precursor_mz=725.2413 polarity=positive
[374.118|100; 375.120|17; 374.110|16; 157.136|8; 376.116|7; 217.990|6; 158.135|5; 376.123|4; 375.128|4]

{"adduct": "[2M+Na]+", "neutral_mass": "351.1253", "formula": "C16H21N3O4S", "rdbe": "8", "smiles": "CN(CC(O)CN1CCOCC1)C(=O)c1csc(-c2ccoc2)n1", "instrument": "Bruker timsTOF Pro 2", "collision_energy": "40 eV", "ccs": "268.4"}
